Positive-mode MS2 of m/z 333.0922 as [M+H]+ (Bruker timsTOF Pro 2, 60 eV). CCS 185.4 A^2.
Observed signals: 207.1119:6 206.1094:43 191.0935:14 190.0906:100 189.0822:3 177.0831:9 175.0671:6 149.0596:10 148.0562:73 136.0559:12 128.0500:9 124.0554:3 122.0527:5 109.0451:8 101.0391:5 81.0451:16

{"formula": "C16H14ClFN4O", "smiles": "Cc1nccn1-c1ccc(CNC(=O)c2cc(Cl)c[nH]2)cc1F", "name": "4-chloro-N-{[3-fluoro-4-(2-methyl-1H-imidazol-1-yl)phenyl]methyl}-1H-pyrrole-2-carboxamide"}
